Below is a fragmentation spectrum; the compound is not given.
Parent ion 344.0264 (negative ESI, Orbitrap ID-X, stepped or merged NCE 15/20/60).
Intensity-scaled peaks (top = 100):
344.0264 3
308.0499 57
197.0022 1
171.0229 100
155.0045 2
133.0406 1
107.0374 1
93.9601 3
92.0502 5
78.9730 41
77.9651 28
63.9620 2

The [M+Cl]- assignment implies a neutral mass of 344.0264 - 34.9694 = 309.0570 Da.
Of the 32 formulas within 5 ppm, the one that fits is C13H12FN3O3S (-4.3 ppm, RDBE 9).
Sub-formulas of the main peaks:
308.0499 C13H11FN3O3S-, loss of hydrogen chloride (ClH)
92.0502 C6H6N-, loss of C7H6ClFN2O3S
78.9730 HNO2S-, loss of C13H11ClFN2O
77.9651 NO2S-, loss of C13H12ClFN2O
Classification: Benzenoids > Benzene and substituted derivatives > Benzenesulfonamides
It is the C13H12FN3O3S compound drawn as c1(F)ccc(NC(=O)Nc2ccc(S(N)(=O)=O)cc2)cc1.
